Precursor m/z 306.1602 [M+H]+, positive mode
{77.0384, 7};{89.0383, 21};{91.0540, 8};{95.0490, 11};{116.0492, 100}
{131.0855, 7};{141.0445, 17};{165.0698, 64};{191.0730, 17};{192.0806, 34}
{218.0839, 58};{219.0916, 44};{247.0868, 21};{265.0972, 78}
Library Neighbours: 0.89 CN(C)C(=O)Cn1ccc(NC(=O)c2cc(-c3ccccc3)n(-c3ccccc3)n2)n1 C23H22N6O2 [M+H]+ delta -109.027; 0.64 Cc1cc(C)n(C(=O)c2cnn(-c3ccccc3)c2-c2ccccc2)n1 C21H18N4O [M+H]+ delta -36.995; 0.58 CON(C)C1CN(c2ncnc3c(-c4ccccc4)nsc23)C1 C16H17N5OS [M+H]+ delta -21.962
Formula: C19H19N3O
Rdbe: 12
Groups: amide, benzene ring, pyrazole
Smiles: c1ccccc1-c1cc(C(=O)N(C)CC)nn1-c1ccccc1
Instrument: Orbitrap ID-X
Collision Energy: 60% (normalized)
